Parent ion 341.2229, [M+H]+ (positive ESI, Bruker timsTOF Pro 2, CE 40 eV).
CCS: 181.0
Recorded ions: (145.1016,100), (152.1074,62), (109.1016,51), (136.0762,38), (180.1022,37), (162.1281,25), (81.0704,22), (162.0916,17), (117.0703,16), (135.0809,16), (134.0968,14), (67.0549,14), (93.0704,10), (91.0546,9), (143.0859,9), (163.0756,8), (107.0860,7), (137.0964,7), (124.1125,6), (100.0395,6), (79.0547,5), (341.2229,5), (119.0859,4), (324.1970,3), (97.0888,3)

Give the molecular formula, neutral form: C21H28N2O2. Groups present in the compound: amide, lactam, benzene ring. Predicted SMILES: O=C1CC(C(=O)NCC2CCc3ccccc3C2)C2CCCCC2N1.
